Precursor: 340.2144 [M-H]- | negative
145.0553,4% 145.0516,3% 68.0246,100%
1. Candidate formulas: C19H27N5O (+0.3 ppm), C13H29F2N5O3 (-6.4 ppm), C19H32FNOS (+8.2 ppm); 19 CHNOPSFCl formulas within 10 ppm
2. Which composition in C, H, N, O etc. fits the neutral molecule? C19H27N5O
3. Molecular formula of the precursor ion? C19H26N5O-
4. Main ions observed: 145.0516 C7H5N4-, 68.0246 C2H2N3-
5. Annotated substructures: amide, pyridine
6. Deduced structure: CCC(C)(C)C1CCC(NC(=O)c2ccnc(-n3cncn3)c2)CC1
7. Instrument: Bruker timsTOF Pro 2
8. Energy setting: 60 eV
9. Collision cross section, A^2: 202.4
